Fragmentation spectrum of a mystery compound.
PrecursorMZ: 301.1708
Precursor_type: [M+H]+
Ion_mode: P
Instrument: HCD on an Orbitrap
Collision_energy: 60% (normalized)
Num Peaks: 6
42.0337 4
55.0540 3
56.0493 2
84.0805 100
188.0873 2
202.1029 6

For [M+H]+ the neutral molecule weighs 301.1708 - 1.0073 = 300.1635.
Elemental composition C18H21FN2O (-0.9 ppm, RDBE 9), picked from 10 formulas within 5 ppm.
Peak-by-peak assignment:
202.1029 C13H13FN+, loss of C5H9NO
84.0805 C5H10N+, loss of C13H12FNO
42.0337 C2H4N+, loss of C16H18FNO
Best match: Cc1cc(C(=O)CN2CCCC2)c(C)n1-c1ccc(F)cc1 [C18H21FN2O]
Which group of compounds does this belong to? Organoheterocyclic compounds > Pyrroles > Substituted pyrroles
